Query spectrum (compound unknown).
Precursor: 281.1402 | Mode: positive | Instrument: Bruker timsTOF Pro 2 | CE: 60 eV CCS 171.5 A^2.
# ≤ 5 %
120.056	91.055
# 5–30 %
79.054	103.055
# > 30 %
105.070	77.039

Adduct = [M+H]+
Formula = C16H16N4O
Smiles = Cc1ccc(CNC(=O)Cn2nnc3ccccc32)cc1
